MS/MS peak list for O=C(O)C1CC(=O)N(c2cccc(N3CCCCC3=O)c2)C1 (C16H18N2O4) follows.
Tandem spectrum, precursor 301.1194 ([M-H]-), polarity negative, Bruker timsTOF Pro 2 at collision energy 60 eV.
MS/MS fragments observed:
133.077|100  159.056|56  133.041|33  99.008|22  107.060|18  189.103|17  131.061|13  169.077|9  171.093|8  130.052|5  144.070|5  119.061|4
Ion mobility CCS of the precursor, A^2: 184.2
